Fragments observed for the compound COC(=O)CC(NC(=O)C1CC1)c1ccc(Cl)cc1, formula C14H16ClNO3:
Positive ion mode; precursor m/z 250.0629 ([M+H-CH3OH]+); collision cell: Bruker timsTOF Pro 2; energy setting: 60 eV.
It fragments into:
75.023 = 26 / 77.038 = 11 / 95.025 = 11 / 101.038 = 100 / 102.046 = 52 / 137.015 = 10 / 140.027 = 15 / 147.078 = 13 / 166.080 = 5
